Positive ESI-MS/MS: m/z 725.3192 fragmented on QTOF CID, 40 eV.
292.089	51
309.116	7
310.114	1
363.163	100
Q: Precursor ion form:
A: [2M+H]+
Q: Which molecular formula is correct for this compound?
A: C18H20F2N4O2
Q: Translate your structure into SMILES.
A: Cc1ccc(C(=O)NCC2CC2)cc1NC(=O)c1ccnn1CC(F)F
